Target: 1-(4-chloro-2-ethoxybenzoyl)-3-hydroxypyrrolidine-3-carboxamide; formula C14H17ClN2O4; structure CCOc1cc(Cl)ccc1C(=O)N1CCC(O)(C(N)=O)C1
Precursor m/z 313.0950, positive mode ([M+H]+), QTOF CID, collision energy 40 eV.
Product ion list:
strong (>30%): 154.9899 [C7H4ClO2+] 155.0264 [C8H8ClO+]
medium (5-30%): 91.0546 [C7H7+] 183.0208 [C9H8ClO2+] 165.0101 [C9H6ClO+] 120.0570 126.9951 [C6H4ClO+] 119.0494 [C8H7O+] 98.9997 [C5H4Cl+] 127.0313 [C7H8Cl+]
weak (<5%): 137.0159 [C8H6Cl+] 176.0944 102.0471 [C8H6+] 147.0447 [C9H7O2+]
Collision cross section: 169.6
